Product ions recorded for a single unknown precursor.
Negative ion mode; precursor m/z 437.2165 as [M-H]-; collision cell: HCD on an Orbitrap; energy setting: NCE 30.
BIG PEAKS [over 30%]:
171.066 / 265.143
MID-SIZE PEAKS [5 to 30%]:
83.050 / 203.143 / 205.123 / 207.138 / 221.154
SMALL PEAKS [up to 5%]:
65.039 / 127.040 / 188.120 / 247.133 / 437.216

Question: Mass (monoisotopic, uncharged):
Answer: 438.2254
Question: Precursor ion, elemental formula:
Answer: C23H33O8-
Question: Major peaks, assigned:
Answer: 265.143 C15H21O4-, 203.143 C14H19O-, 171.066 C8H11O4-
Question: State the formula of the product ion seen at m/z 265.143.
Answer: C15H21O4-
Question: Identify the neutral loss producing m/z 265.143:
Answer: C8H12O4
Question: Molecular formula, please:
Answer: C23H34O8
Question: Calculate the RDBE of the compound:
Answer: 7
Question: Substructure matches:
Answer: carboxylic acid, ester, alcohol
Question: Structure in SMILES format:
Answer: CC(O)C(O)C=CC=CC(=O)OC1C=C(C(=O)O)C(O)(CO)C2(C)CCCC(C)(C)C12
